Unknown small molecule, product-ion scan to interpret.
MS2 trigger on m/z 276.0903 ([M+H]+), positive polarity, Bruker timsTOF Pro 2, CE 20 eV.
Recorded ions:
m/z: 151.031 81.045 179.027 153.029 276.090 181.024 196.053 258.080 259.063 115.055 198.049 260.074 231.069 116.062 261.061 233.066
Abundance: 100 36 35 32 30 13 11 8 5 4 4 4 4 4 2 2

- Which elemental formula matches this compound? C14H14ClN3O
- Any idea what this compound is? 1-(3-chlorophenyl)-N-[(1H-pyrazol-3-yl)methyl]cyclopropane-1-carboxamide
- Give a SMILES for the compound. O=C(NCc1cc[nH]n1)C1(c2cccc(Cl)c2)CC1
